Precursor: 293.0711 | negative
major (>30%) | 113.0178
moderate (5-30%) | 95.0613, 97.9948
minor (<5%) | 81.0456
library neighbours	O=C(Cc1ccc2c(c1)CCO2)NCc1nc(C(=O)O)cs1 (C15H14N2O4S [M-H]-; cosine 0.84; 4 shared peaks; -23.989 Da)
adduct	[M-H]-
formula	C12H14N4O3S
name	2-{[2-(3,5-dimethyl-1H-pyrazol-1-yl)acetamido]methyl}-1,3-thiazole-4-carboxylic acid
smiles	Cc1cc(C)n(CC(=O)NCc2nc(C(=O)O)cs2)n1
instrument	Bruker timsTOF Pro 2
collision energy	40 eV
ccs	168.0
